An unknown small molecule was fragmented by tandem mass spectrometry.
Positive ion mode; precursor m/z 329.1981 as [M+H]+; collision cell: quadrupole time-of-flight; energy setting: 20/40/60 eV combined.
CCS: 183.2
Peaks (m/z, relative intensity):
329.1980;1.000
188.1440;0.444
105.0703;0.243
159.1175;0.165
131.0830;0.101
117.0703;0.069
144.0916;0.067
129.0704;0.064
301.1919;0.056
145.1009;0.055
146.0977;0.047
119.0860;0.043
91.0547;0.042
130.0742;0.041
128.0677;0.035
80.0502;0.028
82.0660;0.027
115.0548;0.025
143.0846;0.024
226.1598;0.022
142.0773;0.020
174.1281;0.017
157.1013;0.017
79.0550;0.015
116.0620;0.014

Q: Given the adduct [M+H]+, what is the neutral mass? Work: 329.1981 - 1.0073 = 328.1908 Da.
Candidate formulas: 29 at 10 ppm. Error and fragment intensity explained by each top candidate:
C18H24N4O2 +2.7 ppm, 73%
C11H21FN10O +7.4 ppm, 72%
C13H22F2N8 -8.3 ppm, 69%
Given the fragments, C18H24N4O2 is the most plausible formula (+2.7 ppm; RDBE 9).
Assign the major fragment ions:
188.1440 C13H18N+, loss of C5H7N3O2
159.1175 C12H15+, loss of C6H10N4O2
146.0977 C10H12N+, loss of C8H13N3O2
145.1009 C11H13+, loss of C7H12N4O2
129.0704 C10H9+, loss of C8H16N4O2
117.0703 C9H9+, loss of C9H16N4O2
105.0703 C8H9+, loss of C10H16N4O2
Explained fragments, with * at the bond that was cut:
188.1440 *CN1CC(c2ccccc2C)CC1C
159.1175 *CC(CC(*)C)c1ccccc1C
145.1009 *C(C)CC(*)c1ccccc1C
129.0704 *CC(C*)c1ccccc1C
It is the C18H24N4O2 compound drawn as Cc1ccccc1C1CC(C)N(CCc2cn(CC(=O)O)nn2)C1.
